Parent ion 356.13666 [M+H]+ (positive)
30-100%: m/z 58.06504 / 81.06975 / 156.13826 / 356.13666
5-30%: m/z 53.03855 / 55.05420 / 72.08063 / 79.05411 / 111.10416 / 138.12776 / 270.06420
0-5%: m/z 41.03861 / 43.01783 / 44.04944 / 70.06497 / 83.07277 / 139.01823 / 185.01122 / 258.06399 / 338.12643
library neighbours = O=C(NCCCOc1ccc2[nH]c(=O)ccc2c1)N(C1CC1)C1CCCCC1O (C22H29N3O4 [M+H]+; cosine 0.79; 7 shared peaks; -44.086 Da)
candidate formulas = C18H13N9 (0.0 ppm), C13H24F2N3O2PS (-0.3 ppm), C16H22ClN3O4 (-1.4 ppm), C15H14FN9O (-3.2 ppm), C15H19F2N5OS (+4.4 ppm); 34 CHNOPSFCl formulas within 5 ppm
formula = C16H22ClN3O4
smiles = CC(C(=O)Nc1cc([N+](=O)[O-])ccc1Cl)N(C)CC1CCCC1O
instrument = Orbitrap ID-X, MSn scans merged into one pseudo-MS2
collision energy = NCE 20/30/40/60 merged
